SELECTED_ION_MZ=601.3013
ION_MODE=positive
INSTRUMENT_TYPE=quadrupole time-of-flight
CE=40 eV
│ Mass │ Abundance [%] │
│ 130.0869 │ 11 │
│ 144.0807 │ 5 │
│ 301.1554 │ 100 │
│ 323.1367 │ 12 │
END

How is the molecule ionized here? [2M+H]+
Formula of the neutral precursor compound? C17H20N2O3
Structure, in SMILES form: Cc1cccc2[nH]cc(CC(=O)N3CCCC(C(=O)O)C3)c12
